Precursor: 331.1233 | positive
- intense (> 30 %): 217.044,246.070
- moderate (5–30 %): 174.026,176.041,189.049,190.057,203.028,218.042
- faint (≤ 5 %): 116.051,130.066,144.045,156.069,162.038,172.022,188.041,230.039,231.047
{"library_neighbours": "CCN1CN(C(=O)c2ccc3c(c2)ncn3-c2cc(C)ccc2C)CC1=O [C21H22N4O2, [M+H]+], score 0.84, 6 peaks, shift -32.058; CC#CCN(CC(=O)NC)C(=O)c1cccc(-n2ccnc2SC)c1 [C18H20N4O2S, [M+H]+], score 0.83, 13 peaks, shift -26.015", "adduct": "[M+H]+", "neutral_mass": "330.1150", "formula": "C16H18N4O2S", "precursor_ion": "C16H19N4O2S+", "fragments": "246.070 C12H12N3OS+; 217.044 C11H9N2OS+; 190.057 C10H10N2S+", "rdbe": "10", "smiles": "C=CCNC(=O)CNC(=O)c1cccc(-n2ccnc2SC)c1", "instrument": "Bruker timsTOF Pro 2", "collision_energy": "40 eV", "ccs": "189.2"}
